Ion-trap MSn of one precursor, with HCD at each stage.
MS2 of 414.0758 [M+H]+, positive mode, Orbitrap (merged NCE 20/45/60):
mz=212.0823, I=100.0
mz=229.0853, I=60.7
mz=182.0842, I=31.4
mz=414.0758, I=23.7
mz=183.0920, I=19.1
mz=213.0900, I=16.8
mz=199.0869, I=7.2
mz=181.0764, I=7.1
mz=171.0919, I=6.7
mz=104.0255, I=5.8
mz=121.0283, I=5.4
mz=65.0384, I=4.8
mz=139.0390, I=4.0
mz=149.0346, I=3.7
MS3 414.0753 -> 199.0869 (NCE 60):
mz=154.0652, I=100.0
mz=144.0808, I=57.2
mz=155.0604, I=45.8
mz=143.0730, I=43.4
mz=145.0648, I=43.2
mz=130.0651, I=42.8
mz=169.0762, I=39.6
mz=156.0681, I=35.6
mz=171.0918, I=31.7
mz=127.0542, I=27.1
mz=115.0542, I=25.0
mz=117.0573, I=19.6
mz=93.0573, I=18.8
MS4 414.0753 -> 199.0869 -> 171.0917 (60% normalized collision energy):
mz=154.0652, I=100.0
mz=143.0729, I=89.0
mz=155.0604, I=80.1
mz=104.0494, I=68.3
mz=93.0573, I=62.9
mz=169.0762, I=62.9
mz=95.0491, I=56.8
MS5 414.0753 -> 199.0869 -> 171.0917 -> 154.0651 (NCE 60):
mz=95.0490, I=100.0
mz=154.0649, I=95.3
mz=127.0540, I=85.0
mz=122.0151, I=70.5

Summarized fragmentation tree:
C19H16N3O6S+ -(C7H5NO5S)-> C12H11N2O+ -(CO)-> C11H11N2+ -(H3N)-> C11H8N+
{"formula": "C19H15N3O6S", "smiles": "Cc1cc([N+](=O)[O-])c(NS(=O)(=O)c2cccc(C(=O)O)c2)cc1-c1cccnc1", "name": "Alofanib"}
